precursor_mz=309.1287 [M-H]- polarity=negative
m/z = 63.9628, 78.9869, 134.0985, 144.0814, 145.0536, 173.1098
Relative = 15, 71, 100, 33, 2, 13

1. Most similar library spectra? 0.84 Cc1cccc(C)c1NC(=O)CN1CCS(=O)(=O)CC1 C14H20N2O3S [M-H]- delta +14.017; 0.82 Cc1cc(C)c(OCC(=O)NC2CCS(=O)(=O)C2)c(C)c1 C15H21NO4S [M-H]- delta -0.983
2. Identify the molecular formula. C15H22N2O3S
3. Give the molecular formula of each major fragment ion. 173.1098 C11H13N2-, 144.0814 C10H10N-, 134.0985 C9H12N-, 78.9869 CH3O2S-, 63.9628 O2S-
4. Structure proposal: Cc1cc(C)c(NC(=O)CN2CCS(=O)(=O)CC2)c(C)c1
5. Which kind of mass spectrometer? Bruker timsTOF Pro 2
6. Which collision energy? 60 eV
7. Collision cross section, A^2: 175.2
